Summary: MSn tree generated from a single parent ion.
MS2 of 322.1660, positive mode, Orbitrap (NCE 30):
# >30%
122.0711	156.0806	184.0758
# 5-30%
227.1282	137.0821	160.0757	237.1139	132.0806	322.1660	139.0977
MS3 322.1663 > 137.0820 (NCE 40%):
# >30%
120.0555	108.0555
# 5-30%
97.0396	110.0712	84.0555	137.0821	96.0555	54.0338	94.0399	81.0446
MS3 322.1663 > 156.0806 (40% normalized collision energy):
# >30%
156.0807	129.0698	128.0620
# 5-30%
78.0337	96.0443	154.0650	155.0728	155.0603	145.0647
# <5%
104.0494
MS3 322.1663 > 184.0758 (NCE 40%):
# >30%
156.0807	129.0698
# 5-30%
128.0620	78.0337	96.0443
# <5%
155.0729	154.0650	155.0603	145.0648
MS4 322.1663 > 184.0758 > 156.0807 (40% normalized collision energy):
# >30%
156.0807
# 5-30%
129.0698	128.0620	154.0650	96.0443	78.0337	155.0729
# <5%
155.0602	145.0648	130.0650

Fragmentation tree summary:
C18H20N5O+ -(C12H11NO)-> C6H9N4+
C18H20N5O+ -(C7H10N4O)-> C11H10N+
C18H20N5O+ -(C6H10N4)-> C12H10NO+ -(CO)-> C11H10N+
1. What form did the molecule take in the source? [M+H]+
2. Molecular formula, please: C18H19N5O
3. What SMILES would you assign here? O=C(NCCNc1ncccn1)C(c1ccccc1)n1cccc1
